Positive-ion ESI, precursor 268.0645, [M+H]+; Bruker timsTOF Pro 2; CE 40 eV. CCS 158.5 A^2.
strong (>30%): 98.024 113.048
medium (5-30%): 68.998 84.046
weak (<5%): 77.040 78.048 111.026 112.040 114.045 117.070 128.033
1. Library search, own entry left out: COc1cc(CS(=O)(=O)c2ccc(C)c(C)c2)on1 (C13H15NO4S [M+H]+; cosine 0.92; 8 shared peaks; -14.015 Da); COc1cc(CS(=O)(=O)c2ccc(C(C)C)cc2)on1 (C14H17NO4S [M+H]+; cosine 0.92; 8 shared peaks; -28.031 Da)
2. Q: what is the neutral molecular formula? C12H13NO4S
3. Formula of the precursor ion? C12H14NO4S+
4. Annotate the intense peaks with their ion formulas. 113.048 C5H7NO2+; 112.040 C5H6NO2+; 98.024 C4H4NO2+; 84.046 C4H6NO+; 77.040 C6H5+; 68.998 C3HO2+
5. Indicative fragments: 77.040 = phenyl
6. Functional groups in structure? sulfone, methoxy, benzene ring
7. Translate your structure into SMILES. c1ccc(C)c(S(=O)(=O)Cc2cc(OC)no2)c1
